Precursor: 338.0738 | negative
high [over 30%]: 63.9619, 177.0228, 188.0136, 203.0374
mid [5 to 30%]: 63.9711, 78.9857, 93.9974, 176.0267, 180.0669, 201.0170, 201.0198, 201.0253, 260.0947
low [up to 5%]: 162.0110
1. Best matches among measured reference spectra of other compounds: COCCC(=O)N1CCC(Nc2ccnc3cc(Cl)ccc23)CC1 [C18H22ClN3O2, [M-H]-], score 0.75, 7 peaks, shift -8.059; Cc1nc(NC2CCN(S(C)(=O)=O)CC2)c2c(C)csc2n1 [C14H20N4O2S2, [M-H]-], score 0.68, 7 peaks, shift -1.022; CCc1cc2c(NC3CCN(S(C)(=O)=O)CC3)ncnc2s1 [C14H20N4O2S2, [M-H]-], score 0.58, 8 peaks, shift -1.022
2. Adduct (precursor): [M-H]-
3. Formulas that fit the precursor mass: C15H18ClN3O2S (+0.7 ppm), C12H19ClFN3O3S (-2.6 ppm), C8H21Cl2FN5O2P (+5.0 ppm), C16H13N5O2S (+6.1 ppm); 91 CHNOPSFCl formulas within 10 ppm
4. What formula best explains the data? C15H18ClN3O2S
5. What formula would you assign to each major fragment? 203.0374 C11H8ClN2-, 177.0228 C9H6ClN2-, 63.9619 O2S-
6. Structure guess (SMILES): CS(=O)(=O)N1CCC(Nc2ccnc3ccc(Cl)cc23)CC1
7. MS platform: Bruker timsTOF Pro 2
8. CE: 60 eV
9. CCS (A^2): 177.0
